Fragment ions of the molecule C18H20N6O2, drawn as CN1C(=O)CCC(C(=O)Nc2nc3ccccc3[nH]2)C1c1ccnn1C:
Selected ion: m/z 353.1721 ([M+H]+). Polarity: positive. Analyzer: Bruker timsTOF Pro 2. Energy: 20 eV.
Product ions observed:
intense [over 30%]:
160.051, 194.129, 230.093, 322.130, 353.171
moderate [5 to 30%]:
124.087, 134.072, 189.066, 220.109
faint [up to 5%]:
163.087
CCS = 181.5
